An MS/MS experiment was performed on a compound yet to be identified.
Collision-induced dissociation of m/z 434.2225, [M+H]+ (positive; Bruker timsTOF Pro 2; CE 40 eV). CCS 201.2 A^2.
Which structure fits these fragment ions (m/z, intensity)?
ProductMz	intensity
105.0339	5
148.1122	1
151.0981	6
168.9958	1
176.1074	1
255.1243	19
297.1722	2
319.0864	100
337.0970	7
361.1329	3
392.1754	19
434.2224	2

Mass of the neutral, [M+H]+ basis: 434.2225 - 1.0073 = 433.2152 Da
115 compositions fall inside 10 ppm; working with C21H31N5O3S (+1.1 ppm; RDBE 9).
Major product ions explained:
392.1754 C18H26N5O3S+, loss of propene (C3H6)
361.1329 C17H21N4O3S+, loss of diethylamine (C4H11N)
319.0864 C14H15N4O3S+, loss of C7H17N
151.0981 C7H11N4+, loss of C14H21NO3S
105.0339 C7H5O+, loss of C14H27N5O2S; benzoyl
In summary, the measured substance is CCN(CC)C(=O)c1ccc(S(=O)(=O)N2CCCC(c3nncn3C(C)C)C2)cc1, of composition C21H31N5O3S.
